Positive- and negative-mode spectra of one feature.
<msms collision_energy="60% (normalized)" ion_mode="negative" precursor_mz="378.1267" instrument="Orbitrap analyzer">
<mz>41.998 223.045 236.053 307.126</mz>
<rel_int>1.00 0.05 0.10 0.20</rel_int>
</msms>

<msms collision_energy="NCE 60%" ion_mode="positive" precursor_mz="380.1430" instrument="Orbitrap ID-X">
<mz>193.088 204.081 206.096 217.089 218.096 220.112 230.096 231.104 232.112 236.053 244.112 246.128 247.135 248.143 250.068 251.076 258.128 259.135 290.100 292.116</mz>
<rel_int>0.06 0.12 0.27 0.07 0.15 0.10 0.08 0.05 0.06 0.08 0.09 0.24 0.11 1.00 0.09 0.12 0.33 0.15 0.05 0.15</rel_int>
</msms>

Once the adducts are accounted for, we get 379.1340 from 378.1267 as [M-H]-, 379.1357 from 380.1430 as [M+H]+.
Question: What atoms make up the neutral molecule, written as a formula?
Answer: C21H21N3O2S
Question: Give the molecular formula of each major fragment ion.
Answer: from the [M-H]- precursor, 307.126 C19H19N2S-; 236.053 C15H10NS-; 223.045 C14H9NS-; 41.998 CNO-
Question: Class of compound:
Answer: Piperidines / Phenylpiperidines
Question: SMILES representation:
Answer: NC1CCCN(c2c(C=C3SC(=O)NC3=O)cccc2-c2ccccc2)C1
